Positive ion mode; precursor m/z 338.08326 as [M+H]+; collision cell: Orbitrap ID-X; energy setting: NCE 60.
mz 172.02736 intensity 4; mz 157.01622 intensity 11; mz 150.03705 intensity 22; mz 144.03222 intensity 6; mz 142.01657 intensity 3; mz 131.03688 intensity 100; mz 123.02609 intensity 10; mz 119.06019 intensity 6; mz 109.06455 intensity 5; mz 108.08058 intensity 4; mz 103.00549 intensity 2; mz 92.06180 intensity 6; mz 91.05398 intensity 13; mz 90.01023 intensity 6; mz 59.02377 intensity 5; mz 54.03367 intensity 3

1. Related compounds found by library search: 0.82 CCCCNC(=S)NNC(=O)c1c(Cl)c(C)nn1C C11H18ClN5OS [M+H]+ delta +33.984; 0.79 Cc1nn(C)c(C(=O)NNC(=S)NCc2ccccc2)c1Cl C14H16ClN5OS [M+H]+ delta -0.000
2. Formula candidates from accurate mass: C14H16ClN5OS (-1.3 ppm), C14H22Cl2NO2P (-1.6 ppm), C9H13F2N7O3S (-2.6 ppm); 46 CHNOPSFCl formulas within 5 ppm
3. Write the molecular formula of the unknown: C14H16ClN5OS
4. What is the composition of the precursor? C14H17ClN5OS+
5. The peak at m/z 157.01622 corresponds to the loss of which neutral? C8H11N3S
6. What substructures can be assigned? amide; aniline nitrogen; benzene ring; pyrazole; aryl chloride
7. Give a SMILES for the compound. Cc1ccc(NC(=S)NNC(=O)c2c(Cl)c(C)nn2C)cc1
